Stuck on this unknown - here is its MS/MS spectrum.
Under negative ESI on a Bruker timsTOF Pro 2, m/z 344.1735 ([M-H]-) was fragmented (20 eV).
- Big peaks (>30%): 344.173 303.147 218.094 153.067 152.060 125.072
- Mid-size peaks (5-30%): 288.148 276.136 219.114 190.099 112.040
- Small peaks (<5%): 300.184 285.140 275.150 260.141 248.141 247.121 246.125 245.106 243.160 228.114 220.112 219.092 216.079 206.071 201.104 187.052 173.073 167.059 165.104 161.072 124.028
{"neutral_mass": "345.1801", "precursor_ion": "C17H22N5O3-", "fragments": "303.147 C15H19N4O3-; 218.094 C11H12N3O2-; 153.067 C7H9N2O2-; 125.072 C6H9N2O-; 112.040 C5H6NO2-", "neutral_losses": "C2H3N (acetonitrile) to 303.147", "formula": "C17H23N5O3", "rdbe": "9", "groups": "amide; lactam; pyrazole", "smiles": "N(C(=O)C1CC(=O)N(C)C1c1cnn(C)c1C)c1c(C)noc1CC"}
